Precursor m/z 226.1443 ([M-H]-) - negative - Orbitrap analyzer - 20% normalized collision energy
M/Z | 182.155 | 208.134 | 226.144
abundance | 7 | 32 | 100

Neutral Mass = 227.1521
Candidate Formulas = C12H21NO3 (-2.5 ppm)
Formula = C12H21NO3
Neutral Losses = H2O (water) to 208.134; CO2 (carbon dioxide) to 182.155
Smiles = CC(C)(C)NC(=O)CC1(C(=O)O)CCCC1
